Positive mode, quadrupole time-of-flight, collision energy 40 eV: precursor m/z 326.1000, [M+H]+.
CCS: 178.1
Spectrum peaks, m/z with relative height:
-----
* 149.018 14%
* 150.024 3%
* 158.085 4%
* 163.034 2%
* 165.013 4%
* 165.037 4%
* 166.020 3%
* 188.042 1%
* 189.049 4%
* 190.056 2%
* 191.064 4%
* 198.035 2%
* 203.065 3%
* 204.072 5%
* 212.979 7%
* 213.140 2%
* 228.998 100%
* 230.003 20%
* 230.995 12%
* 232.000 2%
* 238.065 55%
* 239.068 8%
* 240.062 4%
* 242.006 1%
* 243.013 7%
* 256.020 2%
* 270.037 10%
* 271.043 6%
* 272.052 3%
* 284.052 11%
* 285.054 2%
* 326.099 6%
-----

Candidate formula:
C14H19N3O2S2
Propose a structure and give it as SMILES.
c1c(S(N)(=O)=O)ccc2c1nc(SCC(=C)C)n2CCC
